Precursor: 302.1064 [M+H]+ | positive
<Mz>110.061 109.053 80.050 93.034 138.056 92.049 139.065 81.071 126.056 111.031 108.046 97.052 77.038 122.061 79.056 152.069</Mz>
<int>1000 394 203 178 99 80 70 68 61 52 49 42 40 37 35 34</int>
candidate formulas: C13H17ClFN3O2 (-0.7 ppm), C14H15N5OS (-2.0 ppm), C13H19NO5S (+2.4 ppm), C13H20ClN3OS (-8.1 ppm); 36 CHNOPSFCl formulas within 10 ppm
formula: C13H19NO5S
fragments: 110.061 C6H8NO+, 109.053 C6H7NO+, 80.050 C5H6N+
rdbe: 5
smiles: COc1cc(O)cc(NS(=O)(=O)CC2CCCCO2)c1
instrument: Bruker timsTOF Pro 2
collision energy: 60 eV
ccs: 169.0
